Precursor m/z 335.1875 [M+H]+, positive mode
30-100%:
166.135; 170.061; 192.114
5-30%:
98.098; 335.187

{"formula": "C20H22N4O", "fragments": "192.114 C10H14N3O+, 170.061 C11H8NO+, 166.135 C9H16N3+, 98.098 C6H12N+", "rdbe": "12", "groups": "amide; benzene ring; piperidine; pyrazole", "smiles": "O=C(c1ccc(-c2ccccc2)[nH]1)N1CCC(Cn2cccn2)CC1", "instrument": "Bruker timsTOF Pro 2", "collision_energy": "20 eV", "ccs": "183.2"}
